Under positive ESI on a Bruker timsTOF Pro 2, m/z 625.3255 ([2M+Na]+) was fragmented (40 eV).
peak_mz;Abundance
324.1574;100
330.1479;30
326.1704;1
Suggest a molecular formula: C18H23NO3.
